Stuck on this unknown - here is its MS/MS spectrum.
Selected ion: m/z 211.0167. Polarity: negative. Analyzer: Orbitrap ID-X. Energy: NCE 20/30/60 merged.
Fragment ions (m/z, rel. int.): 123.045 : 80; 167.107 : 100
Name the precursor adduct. [M+Cl]-. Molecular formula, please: C10H8O3. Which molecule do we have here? 4-methylumbelliferone. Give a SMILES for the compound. Cc1cc(=O)oc2cc(O)ccc12. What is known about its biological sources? Ferula fukanensis.
